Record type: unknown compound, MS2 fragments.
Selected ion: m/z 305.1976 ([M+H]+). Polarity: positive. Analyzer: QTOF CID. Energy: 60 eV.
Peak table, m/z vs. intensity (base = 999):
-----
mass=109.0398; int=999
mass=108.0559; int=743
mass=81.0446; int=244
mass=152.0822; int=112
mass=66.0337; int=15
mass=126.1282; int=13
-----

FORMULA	C16H24N4O2
SMILES	Cc1nc(C(=O)N2CCNC(=O)C2CC2CCCCC2)c[nH]1
NAME	3-(cyclohexylmethyl)-4-(2-methyl-1H-imidazole-4-carbonyl)piperazin-2-one
